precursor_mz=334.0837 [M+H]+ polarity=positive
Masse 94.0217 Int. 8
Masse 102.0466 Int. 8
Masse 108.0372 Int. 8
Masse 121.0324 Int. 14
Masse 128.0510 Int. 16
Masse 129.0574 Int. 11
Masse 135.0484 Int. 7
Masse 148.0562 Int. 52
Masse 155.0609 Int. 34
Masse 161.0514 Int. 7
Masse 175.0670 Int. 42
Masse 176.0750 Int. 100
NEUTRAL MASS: 333.0759
CANDIDATE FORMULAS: C13H14F3N3O2S (+1.6 ppm), C16H16FN3S2 (-1.6 ppm), C12H19ClF3NO2S (-3.9 ppm), C18H12ClN5 (-5.1 ppm); 80 CHNOPSFCl formulas within 10 ppm
FORMULA: C13H14F3N3O2S
SMILES: n1cc(C)cn1-c1ccc(S(=O)(=O)N(C)CC(F)F)cc1F
INSTRUMENT: Bruker timsTOF Pro 2
COLLISION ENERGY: 60 eV
CCS: 173.4
